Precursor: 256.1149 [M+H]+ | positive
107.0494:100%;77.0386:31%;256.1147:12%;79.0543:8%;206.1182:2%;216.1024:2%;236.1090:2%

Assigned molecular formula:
C13H15F2NO2
Informative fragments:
77.0386 = phenyl
Note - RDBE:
6
Molecular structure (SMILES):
CC1C(C(=O)N(C)Cc2cccc(O)c2)C1(F)F
Instrument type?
Bruker timsTOF Pro 2
CE:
stepped 20/40/60 eV
Collision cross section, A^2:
153.3
